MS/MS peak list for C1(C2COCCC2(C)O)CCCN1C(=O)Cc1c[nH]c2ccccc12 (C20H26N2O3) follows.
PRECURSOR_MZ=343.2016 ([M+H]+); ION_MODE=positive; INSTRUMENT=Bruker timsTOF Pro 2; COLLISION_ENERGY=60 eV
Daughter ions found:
148.1120/0.024 = C10H14N+
130.0655/1.000 = C9H8N+
103.0543/0.071 = C8H7+
70.0654/0.089 = C4H8N+
Collision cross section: 178.2
